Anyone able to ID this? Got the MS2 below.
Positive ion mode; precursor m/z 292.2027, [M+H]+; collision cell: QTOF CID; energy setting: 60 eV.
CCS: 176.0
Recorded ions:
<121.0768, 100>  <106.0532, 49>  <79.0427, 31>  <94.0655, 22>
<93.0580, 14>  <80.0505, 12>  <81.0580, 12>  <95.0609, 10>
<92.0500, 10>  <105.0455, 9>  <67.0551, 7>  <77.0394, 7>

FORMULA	C16H25N3O2
GROUPS	amide, alcohol, pyridine
SMILES	CN(C)c1ccnc(C(=O)NCC2(O)CCCCCC2)c1
